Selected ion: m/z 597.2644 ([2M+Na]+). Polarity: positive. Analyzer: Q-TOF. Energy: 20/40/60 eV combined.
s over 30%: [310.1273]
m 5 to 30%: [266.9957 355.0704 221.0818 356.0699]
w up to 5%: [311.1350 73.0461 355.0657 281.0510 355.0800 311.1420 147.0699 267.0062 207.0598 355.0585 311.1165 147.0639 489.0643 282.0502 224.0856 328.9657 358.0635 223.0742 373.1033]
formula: C14H17N5O2
groups: amide; tertiary amine; pyridine; piperidine
smiles: NC(=O)C1CCCCN1Cc1nc(-c2cccnc2)no1
